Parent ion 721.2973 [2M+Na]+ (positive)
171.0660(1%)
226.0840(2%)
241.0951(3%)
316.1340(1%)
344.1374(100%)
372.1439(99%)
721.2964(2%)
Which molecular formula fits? C19H19N5O2. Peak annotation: 372.1439 C19H19N5NaO2+. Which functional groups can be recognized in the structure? amide; methoxy; benzene ring. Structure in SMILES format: c1c(OC)ccc2c1CCN2C(=O)C(C)n1nnc(-c2ccccc2)n1. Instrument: Bruker timsTOF Pro 2. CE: 20/40/60 eV combined. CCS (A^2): 259.4.
